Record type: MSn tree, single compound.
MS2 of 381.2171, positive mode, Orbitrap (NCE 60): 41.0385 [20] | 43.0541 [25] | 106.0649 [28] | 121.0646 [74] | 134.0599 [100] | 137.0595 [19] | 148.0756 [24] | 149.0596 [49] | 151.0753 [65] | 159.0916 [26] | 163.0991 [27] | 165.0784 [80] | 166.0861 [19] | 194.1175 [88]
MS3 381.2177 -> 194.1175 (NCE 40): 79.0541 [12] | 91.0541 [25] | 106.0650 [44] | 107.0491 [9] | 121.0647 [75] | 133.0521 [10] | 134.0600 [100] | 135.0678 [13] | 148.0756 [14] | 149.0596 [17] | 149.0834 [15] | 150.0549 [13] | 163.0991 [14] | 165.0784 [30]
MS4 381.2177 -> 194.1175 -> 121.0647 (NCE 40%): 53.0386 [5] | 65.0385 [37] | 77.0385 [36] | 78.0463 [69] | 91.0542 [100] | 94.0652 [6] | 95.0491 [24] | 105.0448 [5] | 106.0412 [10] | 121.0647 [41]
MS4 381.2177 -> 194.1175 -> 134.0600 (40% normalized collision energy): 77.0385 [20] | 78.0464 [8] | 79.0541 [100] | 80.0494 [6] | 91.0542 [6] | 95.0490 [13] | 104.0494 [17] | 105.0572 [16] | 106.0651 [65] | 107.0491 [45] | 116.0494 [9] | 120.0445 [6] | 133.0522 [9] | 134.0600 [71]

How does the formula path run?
C23H29N2O3+ -(C12H13NO)-> C11H16NO2+ -(C3H7NO)-> C8H9O+
C23H29N2O3+ -(C12H13NO)-> C11H16NO2+ -(C3H8O)-> C8H8NO+
Question: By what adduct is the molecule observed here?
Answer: [M+H]+
Question: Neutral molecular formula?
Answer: C23H28N2O3
Question: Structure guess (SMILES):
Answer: CCOc1ccc(C(CNC(=O)C(C)C)c2c[nH]c3ccccc23)cc1OC
